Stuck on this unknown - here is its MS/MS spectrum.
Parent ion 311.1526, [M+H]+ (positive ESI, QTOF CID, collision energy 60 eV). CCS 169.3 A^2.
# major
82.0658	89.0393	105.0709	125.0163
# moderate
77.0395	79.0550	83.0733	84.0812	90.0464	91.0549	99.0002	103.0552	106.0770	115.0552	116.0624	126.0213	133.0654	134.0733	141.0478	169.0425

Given [M+H]+, one obtains M = 311.1526 - 1.0073 = 310.1453 Da.
32 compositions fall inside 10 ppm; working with C16H23ClN2O2 (+1.7 ppm; RDBE 6).
Here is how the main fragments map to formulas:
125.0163 C7H6Cl+, loss of C9H18N2O2; chlorobenzyl
105.0709 C8H9+, loss of C8H15ClN2O2
99.0002 C5H4Cl+, loss of C11H20N2O2
89.0393 C7H5+, loss of C9H19ClN2O2
84.0812 C5H10N+, loss of C11H14ClNO2; tetrahydropyridinium (piperidine type)
83.0733 C5H9N+, loss of C11H15ClNO2
82.0658 C5H8N+, loss of C11H16ClNO2
Substructures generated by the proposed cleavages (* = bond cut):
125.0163 *c1cc(C)ccc1Cl
89.0393 *c1ccc(C)cc1*
83.0733 *C1CCN(*)CC1
82.0658 *C1CCN(*)CC1
The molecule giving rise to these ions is CNC1CCN(C(=O)C(C)Oc2cc(C)ccc2Cl)CC1 (C16H23ClN2O2).
